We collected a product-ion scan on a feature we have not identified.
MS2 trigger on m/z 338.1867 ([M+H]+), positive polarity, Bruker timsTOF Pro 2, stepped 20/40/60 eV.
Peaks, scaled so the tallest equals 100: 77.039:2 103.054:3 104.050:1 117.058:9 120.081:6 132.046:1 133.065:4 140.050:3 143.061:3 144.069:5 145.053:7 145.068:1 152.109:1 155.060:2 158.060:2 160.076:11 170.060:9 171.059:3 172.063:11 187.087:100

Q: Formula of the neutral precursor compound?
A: C20H23N3O2
Q: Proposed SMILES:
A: COc1ccc(-c2n[nH]cc2CNCC(OC)c2ccccc2)cc1
Q: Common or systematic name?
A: (2-methoxy-2-phenylethyl)({[3-(4-methoxyphenyl)-1H-pyrazol-4-yl]methyl})amine
